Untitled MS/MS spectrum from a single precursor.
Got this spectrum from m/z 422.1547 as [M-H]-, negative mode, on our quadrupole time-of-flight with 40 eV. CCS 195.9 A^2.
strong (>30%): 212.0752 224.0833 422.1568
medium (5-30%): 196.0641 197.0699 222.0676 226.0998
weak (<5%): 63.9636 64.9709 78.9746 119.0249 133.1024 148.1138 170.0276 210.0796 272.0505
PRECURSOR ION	C23H24N3O3S-
FORMULA	C23H25N3O3S
RDBE	13
SMILES	Cc1cc(C)c(C)c(S(=O)(=O)NCc2ccc(C(=O)Nc3cccnc3)cc2)c1C
